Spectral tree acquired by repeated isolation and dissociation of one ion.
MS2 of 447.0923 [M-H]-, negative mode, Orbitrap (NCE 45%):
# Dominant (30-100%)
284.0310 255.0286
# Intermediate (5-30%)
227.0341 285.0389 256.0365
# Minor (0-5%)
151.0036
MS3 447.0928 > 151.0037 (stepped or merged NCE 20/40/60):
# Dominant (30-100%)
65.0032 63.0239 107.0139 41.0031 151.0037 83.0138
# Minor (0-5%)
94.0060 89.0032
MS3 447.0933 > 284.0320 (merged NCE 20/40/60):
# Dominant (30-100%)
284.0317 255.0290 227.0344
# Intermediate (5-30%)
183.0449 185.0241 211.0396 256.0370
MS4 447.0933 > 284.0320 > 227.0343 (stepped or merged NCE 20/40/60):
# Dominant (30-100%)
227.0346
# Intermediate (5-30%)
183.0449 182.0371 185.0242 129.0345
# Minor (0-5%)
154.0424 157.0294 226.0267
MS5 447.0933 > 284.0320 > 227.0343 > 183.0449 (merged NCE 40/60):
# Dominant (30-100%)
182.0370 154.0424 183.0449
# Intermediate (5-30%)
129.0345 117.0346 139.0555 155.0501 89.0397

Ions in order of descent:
C21H19O11- -(C6H11O5)-> C15H8O6-
{"formula": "C21H20O11", "smiles": "O=c1c(OC2OC(CO)C(O)C(O)C2O)c(-c2ccc(O)cc2)oc2cc(O)cc(O)c12", "reported_from": "Camellia sinensis, Phaseolus vulgaris, among others"}
